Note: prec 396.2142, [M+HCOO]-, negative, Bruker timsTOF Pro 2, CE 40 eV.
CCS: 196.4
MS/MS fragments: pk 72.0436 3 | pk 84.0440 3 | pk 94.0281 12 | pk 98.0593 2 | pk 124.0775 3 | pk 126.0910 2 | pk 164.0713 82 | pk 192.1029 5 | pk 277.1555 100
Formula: C18H29N3O4
Smiles: CNC(=O)CC1(O)CCCN(C(=O)CCc2ncc(C(C)(C)C)o2)C1
